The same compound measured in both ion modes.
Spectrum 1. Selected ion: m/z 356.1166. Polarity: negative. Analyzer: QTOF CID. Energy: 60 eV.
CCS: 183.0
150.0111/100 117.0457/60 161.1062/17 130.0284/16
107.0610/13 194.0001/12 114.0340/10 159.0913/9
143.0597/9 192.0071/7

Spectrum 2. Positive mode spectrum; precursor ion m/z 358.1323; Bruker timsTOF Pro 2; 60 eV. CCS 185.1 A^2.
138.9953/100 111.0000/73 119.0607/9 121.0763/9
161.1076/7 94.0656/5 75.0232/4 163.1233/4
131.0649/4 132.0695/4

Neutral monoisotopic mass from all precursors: 357.1239 from 356.1166 as [M-H]-; 357.1250 from 358.1323 as [M+H]+.
Molecular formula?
C19H20ClN3O2
Which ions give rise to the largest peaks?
from the [M+H]+ precursor, 138.9953 C7H4ClO+, 121.0763 C7H9N2+, 119.0607 C7H7N2+, 111.0000 C6H4Cl+, 94.0656 C6H8N+
Molecular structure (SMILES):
O=C(CNC(=O)c1cccc(Cl)c1)Nc1ccccc1N1CCCC1
